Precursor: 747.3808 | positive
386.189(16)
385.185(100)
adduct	[2M+Na]+
formula	C18H26N4O4
instrument	Bruker timsTOF Pro 2
collision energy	40 eV
ccs	280.0
